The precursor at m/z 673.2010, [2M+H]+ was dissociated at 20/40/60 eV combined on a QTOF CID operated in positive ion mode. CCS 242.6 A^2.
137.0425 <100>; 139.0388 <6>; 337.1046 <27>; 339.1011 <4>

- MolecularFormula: C16H20N2O2S2
- Canonical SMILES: c1(S(=O)(=O)NC)cccc(CNCc2ccc(SC)cc2)c1
